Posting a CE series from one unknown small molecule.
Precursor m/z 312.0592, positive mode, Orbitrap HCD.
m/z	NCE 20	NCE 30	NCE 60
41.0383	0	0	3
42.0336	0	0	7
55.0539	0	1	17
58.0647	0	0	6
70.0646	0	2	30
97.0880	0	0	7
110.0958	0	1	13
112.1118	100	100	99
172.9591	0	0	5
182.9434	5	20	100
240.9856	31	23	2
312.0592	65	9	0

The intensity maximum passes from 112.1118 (C7H14N+) at low energy to 182.9434 (C7H4BrO+) at high energy.
ADDUCT: [M+H]+
FRAGMENTS: 240.9856 C10H10BrO2+, 182.9434 C7H4BrO+, 112.1118 C7H14N+, 110.0958 C7H12N+, 70.0646 C4H8N+, 55.0539 C4H7+
FORMULA: C14H18BrNO2
SMILES: C(=O)(OC(C)CN1CCCC1)c1ccc(Br)cc1
